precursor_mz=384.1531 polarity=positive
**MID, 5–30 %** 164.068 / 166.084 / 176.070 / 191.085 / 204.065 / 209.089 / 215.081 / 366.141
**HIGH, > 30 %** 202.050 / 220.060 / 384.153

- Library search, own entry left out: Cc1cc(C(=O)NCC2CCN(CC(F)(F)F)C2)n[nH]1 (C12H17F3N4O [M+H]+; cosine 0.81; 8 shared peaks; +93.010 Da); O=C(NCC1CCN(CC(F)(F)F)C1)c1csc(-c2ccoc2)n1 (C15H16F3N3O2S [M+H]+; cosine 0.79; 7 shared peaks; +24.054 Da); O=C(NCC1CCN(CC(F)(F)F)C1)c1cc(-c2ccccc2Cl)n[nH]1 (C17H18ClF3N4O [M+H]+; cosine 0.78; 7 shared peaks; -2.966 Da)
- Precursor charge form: [M+H]+
- What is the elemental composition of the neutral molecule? C18H20F3N3O3
- Fragment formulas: 366.141 C18H19F3N3O2+, 215.081 C12H11N2O2+, 209.089 C8H12F3N2O+, 204.065 C11H10NO3+, 202.050 C11H8NO3+, 176.070 C10H10NO2+, 166.084 C7H11F3N+, 164.068 C7H9F3N+
- Putative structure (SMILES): COc1ccc(-c2ocnc2C(=O)NCC2CCN(CC(F)(F)F)C2)cc1
- Which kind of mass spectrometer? Orbitrap ID-X
- CE: NCE 20%
